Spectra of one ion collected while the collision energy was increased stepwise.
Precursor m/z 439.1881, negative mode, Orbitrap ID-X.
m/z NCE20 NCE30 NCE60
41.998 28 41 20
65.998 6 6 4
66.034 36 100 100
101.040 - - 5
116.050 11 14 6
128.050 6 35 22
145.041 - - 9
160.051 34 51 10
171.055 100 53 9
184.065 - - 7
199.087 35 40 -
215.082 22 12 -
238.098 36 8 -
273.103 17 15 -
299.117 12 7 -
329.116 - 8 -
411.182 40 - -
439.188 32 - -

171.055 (C10H7N2O-) dominates at low energy and 66.034 (C4H4N-) at high energy.
Question: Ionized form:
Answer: [M-H]-
Question: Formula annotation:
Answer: C25H24N6O2
Question: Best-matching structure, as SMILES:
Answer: COc1ccc2[nH]cc(CCNC(=O)c3nnn(Cc4ccccc4)c3-n3cccc3)c2c1
